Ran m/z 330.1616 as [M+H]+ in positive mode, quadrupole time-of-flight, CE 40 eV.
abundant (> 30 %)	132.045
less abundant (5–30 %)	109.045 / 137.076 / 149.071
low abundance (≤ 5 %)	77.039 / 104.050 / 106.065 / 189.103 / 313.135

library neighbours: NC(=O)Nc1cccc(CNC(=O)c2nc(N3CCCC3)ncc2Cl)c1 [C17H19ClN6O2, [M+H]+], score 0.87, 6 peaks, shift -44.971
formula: C18H20FN3O2
fragments: 149.071 C8H9N2O+; 137.076 C9H10F+; 132.045 C8H6NO+; 109.045 C7H6F+; 106.065 C7H8N+
smiles: CC(C)(C(=O)NCc1cccc(NC(N)=O)c1)c1ccccc1F
